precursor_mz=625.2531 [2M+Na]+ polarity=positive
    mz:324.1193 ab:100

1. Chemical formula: C17H19NO4
2. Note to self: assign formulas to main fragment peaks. 324.1193 C17H19NNaO4+
3. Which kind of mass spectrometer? Bruker timsTOF Pro 2
4. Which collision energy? 40 eV
5. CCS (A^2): 249.7
